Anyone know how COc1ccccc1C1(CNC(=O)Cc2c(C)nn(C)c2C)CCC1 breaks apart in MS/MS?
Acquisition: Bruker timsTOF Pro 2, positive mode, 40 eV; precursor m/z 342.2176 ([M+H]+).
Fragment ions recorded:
Major (> 30 %): 121.0658 [C8H9O+] / 123.0925 [C7H11N2+]. Moderate (5–30 %): 91.0553 [C7H7+] / 151.0875 [C8H11N2O+] / 164.1078 [C10H14NO+] / 314.1869 [C18H24N3O2+]. Minor (≤ 5 %): 175.1126 [C12H15O+].
CCS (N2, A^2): 187.7
